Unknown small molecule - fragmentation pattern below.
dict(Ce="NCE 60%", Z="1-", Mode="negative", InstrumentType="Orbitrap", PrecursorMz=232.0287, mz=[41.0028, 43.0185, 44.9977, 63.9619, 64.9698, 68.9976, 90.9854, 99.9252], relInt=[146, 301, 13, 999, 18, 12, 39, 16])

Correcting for [M-H]-, the parent compound comes out at 232.0287 + 1.0073 = 233.0360 Da.
Even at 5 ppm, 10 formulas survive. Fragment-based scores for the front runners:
C6H5F2N5O3 -0.3 ppm, 31%
C8H11NO5S +0.8 ppm, 99%
C6H13F2NO2S2 +1.7 ppm, 98%
C5H12FNO6S -4.1 ppm, 98%
C8H11NO5S (+0.8 ppm, RDBE 4) gives the best fit to the product ions.
Fragment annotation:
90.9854 C2H3O2S-, loss of C6H7NO3
63.9619 O2S-, loss of C8H10NO3
43.0185 C2H3O-, loss of C6H7NO4S
41.0028 C2HO-, loss of C6H9NO4S
What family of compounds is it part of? Amino acids, peptides, and analogues
The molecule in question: Sulbactam (C8H11NO5S), SMILES CC1(C)C(C(=O)O)N2C(=O)CC2S1(=O)=O.
